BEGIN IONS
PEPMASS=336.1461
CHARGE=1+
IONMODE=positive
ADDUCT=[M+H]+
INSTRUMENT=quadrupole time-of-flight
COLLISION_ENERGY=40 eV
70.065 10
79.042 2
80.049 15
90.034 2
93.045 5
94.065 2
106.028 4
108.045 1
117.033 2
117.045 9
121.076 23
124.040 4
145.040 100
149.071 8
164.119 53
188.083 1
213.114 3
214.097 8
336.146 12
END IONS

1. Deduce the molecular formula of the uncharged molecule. C18H17N5O2
2. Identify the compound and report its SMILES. O=C(c1ccncc1)N1CCN(C(=O)c2ccc3[nH]ncc3c2)CC1
3. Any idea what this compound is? 5-[4-(pyridine-4-carbonyl)piperazine-1-carbonyl]-1H-indazole
